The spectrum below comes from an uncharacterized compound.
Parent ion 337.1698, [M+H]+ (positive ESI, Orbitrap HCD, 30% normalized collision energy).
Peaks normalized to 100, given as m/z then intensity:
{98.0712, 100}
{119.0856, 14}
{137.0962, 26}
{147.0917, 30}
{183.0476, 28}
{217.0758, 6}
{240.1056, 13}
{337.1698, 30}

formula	C16H24N4O2S
groups	sulfonamide, benzene ring
smiles	Cc1cc(C)c(S(=O)(=O)NCC(C)n2nc(C)nc2C)c(C)c1
